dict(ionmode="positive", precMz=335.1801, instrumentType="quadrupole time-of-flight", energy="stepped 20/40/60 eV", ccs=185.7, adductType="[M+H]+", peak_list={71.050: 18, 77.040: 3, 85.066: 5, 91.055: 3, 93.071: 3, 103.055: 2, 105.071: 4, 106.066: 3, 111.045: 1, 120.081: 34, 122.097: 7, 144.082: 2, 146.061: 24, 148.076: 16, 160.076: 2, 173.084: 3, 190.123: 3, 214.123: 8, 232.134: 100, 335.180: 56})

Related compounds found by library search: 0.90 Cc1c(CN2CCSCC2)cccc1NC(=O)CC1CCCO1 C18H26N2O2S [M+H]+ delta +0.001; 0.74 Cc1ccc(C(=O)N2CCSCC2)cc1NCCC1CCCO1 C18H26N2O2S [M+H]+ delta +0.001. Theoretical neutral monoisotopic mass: 334.1715. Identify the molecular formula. C18H26N2O2S. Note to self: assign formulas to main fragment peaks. 232.134 C14H18NO2+; 148.076 C9H10NO+; 146.061 C9H8NO+; 120.081 C8H10N+; 71.050 C4H7O+. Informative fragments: 91.055 = benzyl/tropylium. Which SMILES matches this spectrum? Cc1ccc(CN2CCSCC2)cc1NC(=O)CC1CCCO1. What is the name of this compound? N-{2-methyl-5-[(thiomorpholin-4-yl)methyl]phenyl}-2-(oxolan-2-yl)acetamide.
